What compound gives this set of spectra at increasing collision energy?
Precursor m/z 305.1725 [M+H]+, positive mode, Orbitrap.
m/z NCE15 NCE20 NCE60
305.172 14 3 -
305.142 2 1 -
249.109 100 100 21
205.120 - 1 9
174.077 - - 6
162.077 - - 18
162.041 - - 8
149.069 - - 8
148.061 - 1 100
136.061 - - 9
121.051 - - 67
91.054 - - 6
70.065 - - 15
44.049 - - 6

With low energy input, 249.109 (C10H13N6O2+) is the prominent product ion; with high energy input, 148.061 (C6H6N5+) is.
Question: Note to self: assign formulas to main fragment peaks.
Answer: 249.109 C10H13N6O2+; 162.077 C7H8N5+; 148.061 C6H6N5+; 121.051 C5H5N4+; 70.065 C4H8N+
Question: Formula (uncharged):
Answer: C14H20N6O2
Question: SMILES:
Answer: CN(C(=O)OC(C)(C)C)C1CN(c2ccc3nncn3n2)C1
